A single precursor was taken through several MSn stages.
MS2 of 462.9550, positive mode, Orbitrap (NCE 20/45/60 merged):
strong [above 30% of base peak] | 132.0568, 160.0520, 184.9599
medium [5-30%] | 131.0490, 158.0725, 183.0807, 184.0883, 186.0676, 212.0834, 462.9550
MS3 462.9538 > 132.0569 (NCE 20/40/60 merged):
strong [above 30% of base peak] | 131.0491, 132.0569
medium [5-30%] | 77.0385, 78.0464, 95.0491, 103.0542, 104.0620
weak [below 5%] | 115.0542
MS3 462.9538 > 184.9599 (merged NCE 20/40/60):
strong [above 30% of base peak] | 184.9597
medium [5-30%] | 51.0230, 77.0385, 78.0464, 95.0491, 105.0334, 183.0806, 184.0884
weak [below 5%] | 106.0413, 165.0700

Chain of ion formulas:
C20H17Br2O3+ -(C11H9Br2O2)-> C9H8O+
{"adduct": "[M+H]+", "formula": "C20H16Br2O3", "smiles": "O=C1C(=Cc2ccc(O)c(Br)c2)CCCC1=Cc1ccc(O)c(Br)c1", "name": "Histone Acetyltransferase Inhibitor II"}
